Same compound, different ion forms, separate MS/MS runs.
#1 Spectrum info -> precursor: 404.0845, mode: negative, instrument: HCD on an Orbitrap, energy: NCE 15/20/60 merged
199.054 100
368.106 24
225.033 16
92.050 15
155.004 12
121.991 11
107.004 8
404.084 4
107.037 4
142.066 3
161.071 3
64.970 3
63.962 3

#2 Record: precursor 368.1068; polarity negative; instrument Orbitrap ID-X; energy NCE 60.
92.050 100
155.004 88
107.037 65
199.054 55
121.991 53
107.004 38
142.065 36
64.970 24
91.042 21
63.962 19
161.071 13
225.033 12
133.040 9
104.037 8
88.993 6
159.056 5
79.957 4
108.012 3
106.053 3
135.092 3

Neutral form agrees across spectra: 369.1151 from 404.0845 as [M+Cl]-; 369.1141 from 368.1068 as [M-H]-.
Formula: C19H19N3O3S
Fragments: from the [M-H]- precursor, 199.054 C8H11N2O2S-; 155.004 C6H5NO2S-; 107.004 C2H5NO2S-; 92.050 C6H6N-; 64.970 HO2S-
Smiles: CCNS(=O)(=O)c1ccc(NC(=O)Nc2cccc3ccccc23)cc1
